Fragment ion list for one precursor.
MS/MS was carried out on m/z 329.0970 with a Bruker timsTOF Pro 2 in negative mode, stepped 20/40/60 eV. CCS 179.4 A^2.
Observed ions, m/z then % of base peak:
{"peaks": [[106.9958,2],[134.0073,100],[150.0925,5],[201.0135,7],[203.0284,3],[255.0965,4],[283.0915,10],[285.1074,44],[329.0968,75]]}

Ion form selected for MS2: [M-H]-. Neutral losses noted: CO2 (carbon dioxide) to 285.1074, CH2O2 (formic acid (or H2O + CO)) to 283.0915. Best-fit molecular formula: C17H18N2O3S. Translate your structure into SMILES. O=C(O)C1CC2CCCCC2N1C(=O)c1ccc2ncsc2c1.
